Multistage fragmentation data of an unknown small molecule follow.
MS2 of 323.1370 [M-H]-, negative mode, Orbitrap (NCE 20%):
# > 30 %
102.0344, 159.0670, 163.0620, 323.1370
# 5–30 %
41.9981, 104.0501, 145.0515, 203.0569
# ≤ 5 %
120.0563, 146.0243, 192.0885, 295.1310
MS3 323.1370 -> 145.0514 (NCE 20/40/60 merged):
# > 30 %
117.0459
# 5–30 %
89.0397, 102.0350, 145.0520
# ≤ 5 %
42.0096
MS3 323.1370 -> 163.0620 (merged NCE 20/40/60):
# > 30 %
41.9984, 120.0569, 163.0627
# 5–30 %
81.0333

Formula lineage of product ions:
C15H15N8O- -(C8H10N4O)-> C7H5N4-
C15H15N8O- -(C8H8N4)-> C7H7N4O-
formula	C15H16N8O
smiles	C(C(=O)NC1CCc2ncnn2C1)n1nnc(-c2ccccc2)n1
